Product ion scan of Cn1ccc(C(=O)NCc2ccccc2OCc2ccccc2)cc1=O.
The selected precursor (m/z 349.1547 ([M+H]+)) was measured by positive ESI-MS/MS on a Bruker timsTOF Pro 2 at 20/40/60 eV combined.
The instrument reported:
m/z | 91.055 | 109.053 | 122.061 | 136.040 | 137.048 | 153.066 | 165.067 | 197.096 | 241.074 | 243.114 | 258.101 | 349.155
height | 69 | 56 | 46 | 5 | 5 | 10 | 5 | 8 | 8 | 25 | 15 | 100
ion | C7H7+ | C6H7NO+ | C7H8NO+ | C7H6NO2+ | C7H7NO2+ | C7H9N2O2+ | C8H9N2O2+ | C14H13O+ | - | C14H15N2O2+ | C14H14N2O3+ | C21H21N2O3+
CCS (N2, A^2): 181.6
